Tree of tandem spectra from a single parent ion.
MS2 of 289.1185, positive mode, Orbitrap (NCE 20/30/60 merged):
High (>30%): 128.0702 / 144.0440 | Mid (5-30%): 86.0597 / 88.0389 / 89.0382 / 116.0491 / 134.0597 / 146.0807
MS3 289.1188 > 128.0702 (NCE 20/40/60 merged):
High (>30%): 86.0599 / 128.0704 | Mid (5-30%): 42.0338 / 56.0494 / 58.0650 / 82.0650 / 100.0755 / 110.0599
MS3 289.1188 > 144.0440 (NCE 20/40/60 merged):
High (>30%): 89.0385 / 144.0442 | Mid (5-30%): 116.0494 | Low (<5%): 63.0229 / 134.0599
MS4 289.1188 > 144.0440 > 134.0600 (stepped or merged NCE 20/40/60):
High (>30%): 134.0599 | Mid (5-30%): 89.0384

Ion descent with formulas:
C15H17N2O4+ -(C9H7NO2)-> C6H10NO2+
C15H17N2O4+ -(C6H11NO3)-> C9H6NO+
How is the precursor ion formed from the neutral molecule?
[M+H]+
Deduce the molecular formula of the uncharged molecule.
C15H16N2O4
Resolved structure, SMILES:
O1CCN(C(=O)c2cc3ccccc3[nH]2)CC1CC(=O)O
